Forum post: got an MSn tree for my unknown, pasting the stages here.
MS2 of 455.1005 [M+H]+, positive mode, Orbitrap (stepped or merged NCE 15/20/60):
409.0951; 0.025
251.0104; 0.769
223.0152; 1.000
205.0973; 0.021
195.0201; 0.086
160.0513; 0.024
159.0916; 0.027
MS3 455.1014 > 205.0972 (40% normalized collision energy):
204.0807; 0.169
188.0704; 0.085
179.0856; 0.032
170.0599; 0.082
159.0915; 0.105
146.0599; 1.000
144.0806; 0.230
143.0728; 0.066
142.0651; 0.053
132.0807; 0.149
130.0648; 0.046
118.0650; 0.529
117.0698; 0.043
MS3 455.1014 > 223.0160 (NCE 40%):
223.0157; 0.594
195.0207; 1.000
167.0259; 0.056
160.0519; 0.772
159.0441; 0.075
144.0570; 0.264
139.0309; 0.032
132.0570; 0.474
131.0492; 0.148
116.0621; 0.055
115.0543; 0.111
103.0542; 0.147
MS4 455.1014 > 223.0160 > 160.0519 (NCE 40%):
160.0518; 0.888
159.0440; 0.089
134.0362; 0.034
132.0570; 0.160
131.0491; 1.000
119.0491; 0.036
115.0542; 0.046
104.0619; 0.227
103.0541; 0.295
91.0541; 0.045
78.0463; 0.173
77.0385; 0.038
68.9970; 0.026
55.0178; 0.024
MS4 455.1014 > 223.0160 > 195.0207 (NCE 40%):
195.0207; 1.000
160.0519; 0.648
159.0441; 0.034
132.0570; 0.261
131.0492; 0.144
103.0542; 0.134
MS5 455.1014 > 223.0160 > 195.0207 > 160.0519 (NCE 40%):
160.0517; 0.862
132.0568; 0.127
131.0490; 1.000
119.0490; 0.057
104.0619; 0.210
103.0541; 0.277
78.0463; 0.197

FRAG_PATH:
C23H20ClN2O6+ -(C12H7ClO4)-> C11H13N2O2+
C23H20ClN2O6+ -(C12H12N2O3)-> C11H8ClO3+ -(CClO)-> C10H8O2+
C23H20ClN2O6+ -(C12H12N2O3)-> C11H8ClO3+ -(CO)-> C10H8ClO2+ -(Cl)-> C10H8O2+
{"formula": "C23H19ClN2O6", "class": "Carboxylic acids and derivatives", "smiles": "Cc1c(CC(=O)NC(Cc2c[nH]c3ccccc23)C(=O)O)c(=O)oc2cc(O)c(Cl)cc12"}
